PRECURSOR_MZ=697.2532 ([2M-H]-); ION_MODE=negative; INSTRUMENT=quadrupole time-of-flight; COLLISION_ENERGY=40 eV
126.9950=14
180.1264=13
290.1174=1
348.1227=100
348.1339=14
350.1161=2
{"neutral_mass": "349.1306", "formula": "C16H20ClN5O2", "smiles": "Cc1nc(CN2CCN(C(=O)COc3ccc(Cl)cc3)CC2)n[nH]1"}
